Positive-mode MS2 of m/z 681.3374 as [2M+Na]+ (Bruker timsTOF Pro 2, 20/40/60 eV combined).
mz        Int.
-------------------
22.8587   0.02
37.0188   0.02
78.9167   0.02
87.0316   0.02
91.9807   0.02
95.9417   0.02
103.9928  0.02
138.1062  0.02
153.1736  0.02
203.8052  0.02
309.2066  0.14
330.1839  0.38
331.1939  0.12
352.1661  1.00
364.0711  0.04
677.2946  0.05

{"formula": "C18H23N3O3", "smiles": "C12(c3nc(C(C)C)no3)CCCC1CN(C(=O)c1occc1C)C2"}
